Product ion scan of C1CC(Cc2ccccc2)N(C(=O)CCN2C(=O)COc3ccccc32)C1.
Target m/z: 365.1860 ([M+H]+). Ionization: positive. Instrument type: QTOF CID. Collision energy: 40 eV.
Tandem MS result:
**intense (30-100%)** 134.0607 [C8H8NO+], 162.0555 [C9H8NO2+]
**moderate (5-30%)** 162.1288 [C11H16N+], 204.0665 [C11H10NO3+], 216.1391 [C14H18NO+]
**faint (0-5%)** 91.0547 [C7H7+], 107.0499 [C7H7O+], 145.1018 [C11H13+], 150.0558 [C8H8NO2+]
